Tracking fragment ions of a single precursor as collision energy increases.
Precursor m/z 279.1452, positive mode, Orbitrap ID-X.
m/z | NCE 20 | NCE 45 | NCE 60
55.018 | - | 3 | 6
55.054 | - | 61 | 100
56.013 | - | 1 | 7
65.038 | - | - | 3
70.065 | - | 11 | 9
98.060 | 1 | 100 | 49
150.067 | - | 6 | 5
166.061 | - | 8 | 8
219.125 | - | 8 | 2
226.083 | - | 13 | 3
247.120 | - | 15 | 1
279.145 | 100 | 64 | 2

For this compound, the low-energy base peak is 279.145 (C13H19N4O3+) and the high-energy base peak is 55.054 (C4H7+).
Which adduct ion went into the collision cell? [M+H]+
For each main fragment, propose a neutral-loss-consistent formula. 247.120 C12H15N4O2+; 98.060 C5H8NO+; 70.065 C4H8N+; 55.054 C4H7+
Which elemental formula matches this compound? C13H18N4O3
Best-matching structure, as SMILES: COC(=O)C1CCc2nnc(C(=O)N3CCCC3)n2C1
